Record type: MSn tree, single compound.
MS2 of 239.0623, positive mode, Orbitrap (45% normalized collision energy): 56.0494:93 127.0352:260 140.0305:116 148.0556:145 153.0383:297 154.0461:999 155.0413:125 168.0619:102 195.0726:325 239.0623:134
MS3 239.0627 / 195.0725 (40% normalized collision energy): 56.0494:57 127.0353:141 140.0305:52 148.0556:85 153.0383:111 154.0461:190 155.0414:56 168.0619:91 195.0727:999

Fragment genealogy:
C11H9F2N2O2+, minus CO2 gives C10H9F2N2+
- Adduct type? [M+H]+
- Neutral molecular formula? C11H8F2N2O2
- Output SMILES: c1(F)ccc(-n2ncc(C(=O)O)c2C)c(F)c1
- Identify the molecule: 1-(2,4-difluorophenyl)-5-methyl-1H-pyrazole-4-carboxylic acid
